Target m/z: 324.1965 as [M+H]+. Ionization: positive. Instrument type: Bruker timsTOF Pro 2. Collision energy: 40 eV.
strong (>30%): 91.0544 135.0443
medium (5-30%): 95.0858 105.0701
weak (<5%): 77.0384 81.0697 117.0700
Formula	C21H25NO2
Smiles	O=C(O)c1cccc(CNC2(Cc3ccccc3)CCCCC2)c1
